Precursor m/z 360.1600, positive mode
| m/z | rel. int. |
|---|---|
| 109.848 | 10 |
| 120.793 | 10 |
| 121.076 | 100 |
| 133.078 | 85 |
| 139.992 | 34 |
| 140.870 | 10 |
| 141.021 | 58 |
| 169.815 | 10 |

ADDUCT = [M+H]+
CANDIDATE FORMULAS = C18H22ClN5O (+4.0 ppm), C13H27FNO7P (+5.0 ppm), C14H28F2NO3PS (+8.8 ppm); 65 CHNOPSFCl formulas within 10 ppm
FORMULA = C18H22ClN5O
SMILES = C1CC(=O)N(C2CC2)C(c2cnn(C)c2)C1CNc1ncccc1Cl
INSTRUMENT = Bruker timsTOF Pro 2
COLLISION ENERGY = 40 eV
CCS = 183.4
